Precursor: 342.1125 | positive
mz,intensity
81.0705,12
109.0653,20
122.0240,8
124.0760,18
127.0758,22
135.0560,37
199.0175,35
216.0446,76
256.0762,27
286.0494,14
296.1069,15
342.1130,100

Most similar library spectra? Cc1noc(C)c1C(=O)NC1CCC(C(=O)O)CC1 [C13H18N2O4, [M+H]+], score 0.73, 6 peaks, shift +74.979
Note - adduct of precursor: [M+H]+
Possible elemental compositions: C9H18Cl2FN9 (+1.8 ppm), C14H19N3O5S (+2.0 ppm), C12H21F2N3O2S2 (+2.6 ppm), C16H21Cl2N3O (-2.8 ppm), C15H20FN3OS2 (+6.0 ppm); 76 CHNOPSFCl formulas within 10 ppm
From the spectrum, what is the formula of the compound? C14H19N3O5S
Substructures: lactone; amide; sulfonamide; pyridine
Structure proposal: CNS(=O)(=O)c1ccc(C(=O)NC2(C)CC(C)(C)OC2=O)cn1
Instrument: Bruker timsTOF Pro 2
Which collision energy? stepped 20/40/60 eV
CCS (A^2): 185.1
